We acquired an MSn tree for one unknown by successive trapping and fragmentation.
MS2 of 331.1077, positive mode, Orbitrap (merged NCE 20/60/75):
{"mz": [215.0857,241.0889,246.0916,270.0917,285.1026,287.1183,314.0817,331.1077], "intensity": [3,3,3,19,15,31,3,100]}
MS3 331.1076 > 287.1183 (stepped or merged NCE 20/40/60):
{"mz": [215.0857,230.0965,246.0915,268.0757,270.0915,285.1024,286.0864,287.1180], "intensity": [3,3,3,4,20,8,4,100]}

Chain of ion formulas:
C20H15N2O3+ -(CO2)-> C19H15N2O+
{"adduct": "[M+H]+", "formula": "C20H14N2O3", "name": "Rhodamine 110", "smiles": "c1ccc(-c2c3ccc(=N)cc-3oc3cc(N)ccc23)c(C(=O)O)c1"}
